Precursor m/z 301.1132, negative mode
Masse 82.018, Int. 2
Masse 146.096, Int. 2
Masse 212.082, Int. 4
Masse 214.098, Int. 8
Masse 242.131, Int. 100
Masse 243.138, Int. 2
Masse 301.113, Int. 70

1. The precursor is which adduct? [M-H]-
2. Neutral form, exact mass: 302.1201
3. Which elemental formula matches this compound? C15H18N4OS
4. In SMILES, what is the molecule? Cc1ccc(CN(CC(=O)Nc2nncs2)C2CC2)cc1
5. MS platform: Bruker timsTOF Pro 2
6. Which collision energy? 20/40/60 eV combined
7. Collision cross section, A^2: 177.6
